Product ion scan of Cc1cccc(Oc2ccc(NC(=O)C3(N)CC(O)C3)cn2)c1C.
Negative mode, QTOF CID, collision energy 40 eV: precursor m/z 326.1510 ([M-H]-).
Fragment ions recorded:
tall (over 30%): [108.0331 [C5H4N2O-] 213.1039 [C13H13N2O-] 281.1307 [C17H17N2O2-]]
medium (5 to 30%): [121.0650 [C8H9O-] 132.0448 135.0191 [C6H3N2O2-] 176.0589 [C9H8N2O2-] 282.1296]
